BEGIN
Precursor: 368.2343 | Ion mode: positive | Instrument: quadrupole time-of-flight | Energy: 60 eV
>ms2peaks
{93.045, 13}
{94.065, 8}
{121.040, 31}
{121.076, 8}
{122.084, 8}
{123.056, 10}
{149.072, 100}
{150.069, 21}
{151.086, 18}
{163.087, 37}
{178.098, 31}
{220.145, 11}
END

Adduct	[M+H]+
Neutral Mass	367.2260
Formula	C22H29N3O2
Smiles	CCCN(CC)c1ccc(C(=O)N2CCc3cccc(OC)c3CC2)cn1
